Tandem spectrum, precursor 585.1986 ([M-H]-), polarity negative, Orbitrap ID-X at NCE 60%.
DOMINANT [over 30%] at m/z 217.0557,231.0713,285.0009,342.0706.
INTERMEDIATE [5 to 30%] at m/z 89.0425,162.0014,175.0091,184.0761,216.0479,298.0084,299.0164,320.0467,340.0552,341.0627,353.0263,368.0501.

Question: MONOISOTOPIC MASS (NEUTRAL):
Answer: 586.2057
Question: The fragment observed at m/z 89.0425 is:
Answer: C4H9S-
Question: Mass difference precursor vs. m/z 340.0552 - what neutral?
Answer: C15H19NO2
Question: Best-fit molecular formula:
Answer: C34H35ClN2O3S
Question: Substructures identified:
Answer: carboxylic acid, thioether, benzene ring, pyridine, indole, aryl chloride
Question: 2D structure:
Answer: c1cc(Cn2c(CC(C)(C)C(=O)O)c(SC(C)(C)C)c3cc(OCc4ccc5ccccc5n4)ccc32)ccc1Cl
Question: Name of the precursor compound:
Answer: Quiflapon
